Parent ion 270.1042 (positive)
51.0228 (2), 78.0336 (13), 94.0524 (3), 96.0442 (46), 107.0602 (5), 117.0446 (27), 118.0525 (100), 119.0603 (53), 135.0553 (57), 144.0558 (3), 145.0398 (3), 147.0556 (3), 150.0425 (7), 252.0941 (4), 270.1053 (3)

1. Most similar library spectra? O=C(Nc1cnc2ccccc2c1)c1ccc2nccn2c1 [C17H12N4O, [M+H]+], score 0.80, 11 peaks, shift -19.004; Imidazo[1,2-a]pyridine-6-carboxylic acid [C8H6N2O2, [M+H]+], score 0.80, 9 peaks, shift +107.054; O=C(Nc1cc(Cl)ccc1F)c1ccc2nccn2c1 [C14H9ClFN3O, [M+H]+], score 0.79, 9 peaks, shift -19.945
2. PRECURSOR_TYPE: [M+H]+
3. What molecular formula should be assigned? C15H12FN3O
4. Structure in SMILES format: Cc1cc(F)ccc1NC(=O)c1ccc2nccn2c1
5. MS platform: Orbitrap ID-X
6. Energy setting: NCE 60
